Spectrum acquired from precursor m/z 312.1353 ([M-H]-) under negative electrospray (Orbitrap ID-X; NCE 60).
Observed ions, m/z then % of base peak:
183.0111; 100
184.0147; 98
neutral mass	313.1426
formula	C17H19N3O3
rdbe	10
smiles	Cn1nc(C(=O)O)cc1C(=O)N1CCC(Cc2ccccc2)C1
